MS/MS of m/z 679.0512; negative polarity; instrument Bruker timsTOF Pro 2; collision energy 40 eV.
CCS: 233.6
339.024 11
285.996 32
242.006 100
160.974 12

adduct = [2M-H]-
formula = C12H12N4O4S2
smiles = Cc1sc(C(=O)O)cc1S(=O)(=O)Nc1ccn(CCC#N)n1
